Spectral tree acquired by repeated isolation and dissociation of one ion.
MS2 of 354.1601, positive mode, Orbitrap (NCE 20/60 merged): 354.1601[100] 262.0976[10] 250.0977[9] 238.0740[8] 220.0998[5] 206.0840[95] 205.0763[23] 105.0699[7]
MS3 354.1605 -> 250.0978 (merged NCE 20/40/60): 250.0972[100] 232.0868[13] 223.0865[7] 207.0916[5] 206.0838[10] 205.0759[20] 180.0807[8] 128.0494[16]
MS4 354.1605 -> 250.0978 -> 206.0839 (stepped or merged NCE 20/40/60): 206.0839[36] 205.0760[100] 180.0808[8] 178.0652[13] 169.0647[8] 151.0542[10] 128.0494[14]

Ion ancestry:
C23H20N3O+ -(C8H8)-> C15H12N3O+ -(CH2NO)-> C14H10N2+
ADDUCT: [M+H]+
FORMULA: C23H19N3O
SMILES: O=C(NCCc1ccccc1)c1cc(-c2cccnc2)nc2ccccc12
